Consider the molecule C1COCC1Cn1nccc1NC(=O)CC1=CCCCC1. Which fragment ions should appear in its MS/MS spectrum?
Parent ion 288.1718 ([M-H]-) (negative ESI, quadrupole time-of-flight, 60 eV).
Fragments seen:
82.0408,1000 [C3H4N3-]
81.0328,465 [C5H5O-]
108.0203,206 [C4H2N3O-]
93.0341,110 [C6H5O-]
94.0435,76
121.0646,62 [C8H9O-]
94.0294,32 [C5H4NO-]
